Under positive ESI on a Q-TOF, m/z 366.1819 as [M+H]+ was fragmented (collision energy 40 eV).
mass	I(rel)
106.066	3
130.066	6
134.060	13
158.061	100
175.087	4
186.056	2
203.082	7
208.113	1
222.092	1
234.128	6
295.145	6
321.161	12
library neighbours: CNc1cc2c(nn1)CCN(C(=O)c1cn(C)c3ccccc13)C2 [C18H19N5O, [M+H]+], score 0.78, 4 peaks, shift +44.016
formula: C21H23N3O3
precursor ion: C21H24N3O3+
neutral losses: CH3NO (formamide (or NH3 + CO)) to 321.161
rdbe: 12
smiles: NC1CCc2cc(C(=O)N3CCOC(c4ccccc4)C3)ccc2NC1=O
